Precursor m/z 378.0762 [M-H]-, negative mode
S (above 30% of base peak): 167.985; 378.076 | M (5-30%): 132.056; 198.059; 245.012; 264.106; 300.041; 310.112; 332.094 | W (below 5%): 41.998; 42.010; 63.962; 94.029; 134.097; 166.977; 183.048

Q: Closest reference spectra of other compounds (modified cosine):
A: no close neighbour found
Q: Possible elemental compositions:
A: C19H14ClN5O2 (-0.3 ppm), C13H21ClF3NO4S (+0.8 ppm), C16H15ClFN5O3 (-3.3 ppm); 69 CHNOPSFCl formulas within 5 ppm
Q: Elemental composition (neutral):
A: C19H14ClN5O2
Q: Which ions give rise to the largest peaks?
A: 300.041 C14H9ClN4O2-, 245.012 C12H6ClN2O2-, 167.985 C7H3ClNO2-, 132.056 C7H6N3-
Q: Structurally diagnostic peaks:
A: 41.998 = cyanate
Q: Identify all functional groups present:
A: amide, benzene ring, pyridine, pyrazole, aryl chloride
Q: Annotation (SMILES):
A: Cc1[nH]nc2ncc(C(=O)Nc3ccc(Oc4ccncc4)c(Cl)c3)cc12
Q: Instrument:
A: Orbitrap ID-X
Q: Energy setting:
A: NCE 20/45/60 merged
